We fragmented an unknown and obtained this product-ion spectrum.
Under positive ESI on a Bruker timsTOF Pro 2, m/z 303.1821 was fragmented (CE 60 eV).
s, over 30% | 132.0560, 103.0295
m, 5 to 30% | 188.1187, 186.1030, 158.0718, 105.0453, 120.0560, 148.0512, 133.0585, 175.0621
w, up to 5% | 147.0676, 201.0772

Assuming [M+H]+, what neutral mass results? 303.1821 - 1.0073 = 302.1748 Da.
Even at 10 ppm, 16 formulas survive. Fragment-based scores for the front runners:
C16H22N4O2 +1.8 ppm, 97%
C14H27N2O3P -3.7 ppm, 79%
C15H27ClN2O2 -4.2 ppm, 79%
Record: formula C16H22N4O2; mass accuracy +1.8 ppm; RDBE 8; chosen by fragment support.
Interpretation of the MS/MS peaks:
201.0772 C10H9N4O+, loss of C6H14O
175.0621 C8H7N4O+, loss of C8H16O
158.0718 C9H8N3+, loss of C7H15NO2
148.0512 C7H6N3O+, loss of C9H17NO
147.0676 C7H7N4+, loss of C9H16O2
120.0560 C6H6N3+, loss of C10H17NO2
105.0453 C6H5N2+, loss of C10H18N2O2
103.0295 C6H3N2+, loss of C10H20N2O2
Answer: C16H22N4O2, COC(C)(C)c1nc(-c2ccc(N3CCCCC3)nc2)no1
